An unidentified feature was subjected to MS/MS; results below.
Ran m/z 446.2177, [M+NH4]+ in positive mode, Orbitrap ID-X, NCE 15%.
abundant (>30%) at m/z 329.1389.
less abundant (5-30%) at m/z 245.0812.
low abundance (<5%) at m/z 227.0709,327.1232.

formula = C24H28O7
smiles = O=C(CC(C)C)OC1C(OC(=O)C=C(C)C)c2c(ccc3ccc(=O)oc23)OC1(C)C
name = [8,8-dimethyl-10-(3-methylbut-2-enoyloxy)-2-oxo-9,10-dihydropyrano[2,3-f]chromen-9-yl] 3-methylbutanoate
